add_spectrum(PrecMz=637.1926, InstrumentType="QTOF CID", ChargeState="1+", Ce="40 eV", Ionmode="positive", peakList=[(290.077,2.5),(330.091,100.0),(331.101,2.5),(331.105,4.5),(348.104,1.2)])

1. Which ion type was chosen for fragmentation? [2M+Na]+
2. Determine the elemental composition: C16H15F2NO3
3. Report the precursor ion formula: C32H30F4N2NaO6+
4. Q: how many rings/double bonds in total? 9
